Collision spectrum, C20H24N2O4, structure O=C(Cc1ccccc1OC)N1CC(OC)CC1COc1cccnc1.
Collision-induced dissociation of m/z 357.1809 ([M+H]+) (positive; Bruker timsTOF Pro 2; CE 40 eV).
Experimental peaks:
strong (>30%): 262.144
medium (5-30%): 82.065 114.092 121.065
weak (<5%): 91.055 175.064 216.102 247.121
Ion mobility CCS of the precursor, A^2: 176.8
